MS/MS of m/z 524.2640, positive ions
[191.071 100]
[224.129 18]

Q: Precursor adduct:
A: [M+H]+
Q: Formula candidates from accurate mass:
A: C30H37NO7 (-0.5 ppm), C22H41F4NO6S (-4.5 ppm), C21H44Cl2FN3O6 (-4.6 ppm); 119 CHNOPSFCl formulas within 5 ppm
Q: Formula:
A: C30H37NO7
Q: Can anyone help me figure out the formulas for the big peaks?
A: 224.129 C12H18NO3+; 191.071 C11H11O3+
Q: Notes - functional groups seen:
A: amide; ketone; methoxy; benzene ring
Q: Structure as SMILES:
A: CCN(CC)C(=O)CC(C)(C(=O)C=Cc1ccc(OC)c(OC)c1)C(=O)C=Cc1ccc(OC)c(OC)c1
Q: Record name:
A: TML-6
Q: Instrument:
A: Orbitrap ID-X
Q: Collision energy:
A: 15% (normalized)
